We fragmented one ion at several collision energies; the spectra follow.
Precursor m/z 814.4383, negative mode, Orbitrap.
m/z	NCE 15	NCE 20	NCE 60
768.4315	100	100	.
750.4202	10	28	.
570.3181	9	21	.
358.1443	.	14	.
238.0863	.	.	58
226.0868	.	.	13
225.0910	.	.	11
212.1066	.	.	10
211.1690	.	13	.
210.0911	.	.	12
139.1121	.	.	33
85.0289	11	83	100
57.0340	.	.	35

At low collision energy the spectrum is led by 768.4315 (C43H62NO11-); at high energy, 85.0289 (C4H5O2-) takes over.
ADDUCT: [M+HCOO]-
FRAGMENTS: 768.4315 C43H62NO11-; 750.4202 C43H60NO10-; 139.1121 C9H15O-; 85.0289 C4H5O2-; 57.0340 C3H5O-
FORMULA: C43H63NO11
CLASS: Milbemycins
SMILES: CC1=CCC2CC(CC3(CCC(C)C(C4CCCCC4)O3)O2)OC(=O)C2C=C(C)C(=NO)C3OCC(=CC=CC(C)C1OC1CC(OC)C(O)C(C)O1)C23O
NAME: selamectin
